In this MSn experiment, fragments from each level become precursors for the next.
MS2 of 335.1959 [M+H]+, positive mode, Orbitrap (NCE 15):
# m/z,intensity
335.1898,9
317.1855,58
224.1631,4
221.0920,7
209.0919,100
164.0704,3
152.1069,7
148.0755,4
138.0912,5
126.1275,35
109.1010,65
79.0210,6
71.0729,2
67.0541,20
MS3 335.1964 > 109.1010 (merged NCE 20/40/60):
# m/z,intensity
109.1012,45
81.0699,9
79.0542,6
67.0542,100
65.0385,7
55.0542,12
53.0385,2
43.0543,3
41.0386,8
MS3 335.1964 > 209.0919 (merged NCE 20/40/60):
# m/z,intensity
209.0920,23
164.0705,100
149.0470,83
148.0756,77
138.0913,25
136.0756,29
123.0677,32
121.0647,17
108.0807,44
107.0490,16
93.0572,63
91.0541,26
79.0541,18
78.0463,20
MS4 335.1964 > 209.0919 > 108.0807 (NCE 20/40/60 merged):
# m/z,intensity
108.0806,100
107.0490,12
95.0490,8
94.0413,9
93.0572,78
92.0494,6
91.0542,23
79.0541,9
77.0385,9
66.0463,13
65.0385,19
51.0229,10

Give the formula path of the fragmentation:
C18H27N2O4+ -(C10H14N2O4)-> C8H13+
C18H27N2O4+ -(C8H14O)-> C10H13N2O3+ -(C3H3NO3)-> C7H10N+
Formula: C18H26N2O4
Smiles: COc1ccc(C)cc1NC(=O)C(=O)NCC(O)C1CCCCC1
